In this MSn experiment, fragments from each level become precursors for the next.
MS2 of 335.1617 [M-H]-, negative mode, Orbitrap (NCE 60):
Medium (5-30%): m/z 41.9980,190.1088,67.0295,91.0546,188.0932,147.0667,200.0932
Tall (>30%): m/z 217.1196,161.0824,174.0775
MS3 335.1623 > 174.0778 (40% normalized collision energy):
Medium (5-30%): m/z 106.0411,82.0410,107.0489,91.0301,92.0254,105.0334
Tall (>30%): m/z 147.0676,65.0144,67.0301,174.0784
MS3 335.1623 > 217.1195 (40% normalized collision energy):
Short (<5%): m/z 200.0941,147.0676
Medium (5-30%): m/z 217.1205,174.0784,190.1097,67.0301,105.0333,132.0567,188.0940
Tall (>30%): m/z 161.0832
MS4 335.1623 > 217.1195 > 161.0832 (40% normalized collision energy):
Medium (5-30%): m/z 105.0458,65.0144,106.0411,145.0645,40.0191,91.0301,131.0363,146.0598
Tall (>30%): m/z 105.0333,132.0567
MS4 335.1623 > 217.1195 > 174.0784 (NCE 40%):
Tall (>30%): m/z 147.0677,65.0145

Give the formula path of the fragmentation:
C18H19N6O- -(C10H11NO)-> C8H8N5-
C18H19N6O- -(C8H6O)-> C10H13N6- -(C2H4N2)-> C8H9N4-
C18H19N6O- -(C8H6O)-> C10H13N6- -(C2H5N)-> C8H8N5-
1. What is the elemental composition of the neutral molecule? C18H20N6O
2. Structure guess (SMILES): Cc1nc(NCCNC(=O)Cc2ccccc2)cc(-n2cccn2)n1
